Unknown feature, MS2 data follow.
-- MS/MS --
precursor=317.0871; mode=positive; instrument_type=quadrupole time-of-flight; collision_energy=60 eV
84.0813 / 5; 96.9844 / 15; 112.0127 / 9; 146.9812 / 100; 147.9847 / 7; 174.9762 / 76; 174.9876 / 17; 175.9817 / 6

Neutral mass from [M+H]+: 317.0871 - 1.0073 = 316.0798 Da.
65 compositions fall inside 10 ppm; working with C14H15ClF2N2O2 (+2.6 ppm; RDBE 7).
Fragment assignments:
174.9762 C7H2ClF2O+, loss of C7H14N2O
146.9812 C6H2ClF2+, loss of C8H14N2O2
112.0127 C6H2F2+, loss of C8H14ClN2O2
84.0813 C5H10N+, loss of C9H6ClF2NO2; tetrahydropyridinium (piperidine type)
Structural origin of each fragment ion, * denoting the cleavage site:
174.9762 *C(=O)c1cc(F)c(Cl)cc1F
146.9812 *c1cc(F)c(Cl)cc1F
112.0127 *c1cc(F)c(*)cc1F
Record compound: 4-chloro-N-(2,2-dimethyl-6-oxopiperidin-3-yl)-2,5-difluorobenzamide [C14H15ClF2N2O2] CC1(C)NC(=O)CCC1NC(=O)c1cc(F)c(Cl)cc1F
